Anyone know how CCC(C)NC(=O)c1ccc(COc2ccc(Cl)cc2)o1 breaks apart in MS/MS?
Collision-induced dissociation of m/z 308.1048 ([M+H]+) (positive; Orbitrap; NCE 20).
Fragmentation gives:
m/z (Th)	308.1048	216.0405	181.1096	180.1018	152.1068	125.0467	124.0389	81.0331
norm. int.	0.22	0.06	0.67	1.00	0.03	0.04	0.14	0.22
